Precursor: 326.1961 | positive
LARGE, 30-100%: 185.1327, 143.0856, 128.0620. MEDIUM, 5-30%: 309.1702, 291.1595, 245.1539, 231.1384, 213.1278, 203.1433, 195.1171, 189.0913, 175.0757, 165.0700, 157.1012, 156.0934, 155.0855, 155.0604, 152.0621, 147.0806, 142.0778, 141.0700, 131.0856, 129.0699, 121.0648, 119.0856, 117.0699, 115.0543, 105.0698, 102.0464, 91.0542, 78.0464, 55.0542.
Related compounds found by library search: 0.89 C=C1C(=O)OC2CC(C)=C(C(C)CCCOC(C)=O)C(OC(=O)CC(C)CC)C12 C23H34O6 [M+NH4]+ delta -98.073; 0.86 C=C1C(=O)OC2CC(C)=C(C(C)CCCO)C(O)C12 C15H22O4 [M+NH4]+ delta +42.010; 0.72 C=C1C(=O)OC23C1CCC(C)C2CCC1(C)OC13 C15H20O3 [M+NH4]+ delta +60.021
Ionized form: [M+NH4]+
What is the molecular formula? C17H24O5
Interpreted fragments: 185.1327 C14H17+; 143.0856 C11H11+; 128.0620 C10H8+
Can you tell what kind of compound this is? Prenol lipids / Terpene lactones
Predicted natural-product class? Terpenoids / Sesquiterpenoids
Identified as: Inulicin
SMILES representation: C=C1C(=O)OC2CC(C)=C(C(C)CCCOC(C)=O)C(O)C12
Taxonomic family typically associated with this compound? Asteraceae
Instrument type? Orbitrap ID-X, MSn scans merged into one pseudo-MS2
Which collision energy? stepped or merged NCE 15/20/40/60
